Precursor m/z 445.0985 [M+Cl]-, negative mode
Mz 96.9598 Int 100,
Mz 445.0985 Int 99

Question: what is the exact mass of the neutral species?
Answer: 410.1300
Question: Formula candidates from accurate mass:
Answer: C17H20ClF5N4 (-1.4 ppm), C22H22N2O4S (-2.3 ppm), C18H18N8O2S (+4.3 ppm); 99 CHNOPSFCl formulas within 5 ppm
Question: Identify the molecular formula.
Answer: C22H22N2O4S
Question: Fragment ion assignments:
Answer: 96.9598 HO4S-
Question: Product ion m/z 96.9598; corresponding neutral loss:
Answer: C22H21ClN2
Question: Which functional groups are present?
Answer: amide; methoxy; aniline nitrogen; sulfonamide; benzene ring
Question: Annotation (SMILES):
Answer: c1cc(C(=O)NCc2ccccc2)ccc1S(=O)(=O)N(C)c1ccccc1OC
Question: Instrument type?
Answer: Orbitrap ID-X
Question: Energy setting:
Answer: merged NCE 15/20/60
